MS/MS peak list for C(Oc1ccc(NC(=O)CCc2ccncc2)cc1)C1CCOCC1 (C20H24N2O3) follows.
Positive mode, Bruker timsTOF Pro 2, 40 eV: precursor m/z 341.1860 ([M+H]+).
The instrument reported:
Ion m/z,I(rel) (%),label
106.0653,100,C7H8N+
341.1869,16,C20H25N2O3+
243.1136,7,C14H15N2O2+
109.0525,6,C6H7NO+
134.0606,4,C8H8NO+
Collision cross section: 187.4
